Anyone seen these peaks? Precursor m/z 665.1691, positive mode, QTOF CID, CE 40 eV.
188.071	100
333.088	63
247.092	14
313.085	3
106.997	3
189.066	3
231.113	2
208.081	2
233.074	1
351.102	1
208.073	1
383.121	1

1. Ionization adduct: [2M+H]+
2. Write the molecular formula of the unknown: C14H15F3N2O2S
3. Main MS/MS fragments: 333.088 C14H16F3N2O2S+; 188.071 C11H10NO2+
4. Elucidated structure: O=C(NCCSC(F)(F)F)c1cccc(N2CCCC2=O)c1
